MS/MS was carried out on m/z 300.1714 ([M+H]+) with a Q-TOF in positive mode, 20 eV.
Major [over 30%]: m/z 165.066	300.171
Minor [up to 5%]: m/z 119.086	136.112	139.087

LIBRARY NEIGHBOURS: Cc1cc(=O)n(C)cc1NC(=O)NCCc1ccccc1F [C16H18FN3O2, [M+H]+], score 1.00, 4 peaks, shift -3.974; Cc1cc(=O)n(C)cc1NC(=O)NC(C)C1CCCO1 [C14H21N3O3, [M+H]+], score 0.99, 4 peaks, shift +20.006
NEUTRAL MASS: 299.1634
FORMULA: C17H21N3O2
FRAGMENTS: 165.066 C8H9N2O2+, 119.086 C9H11+
SMILES: Cc1ccc(CCNC(=O)Nc2cn(C)c(=O)cc2C)cc1
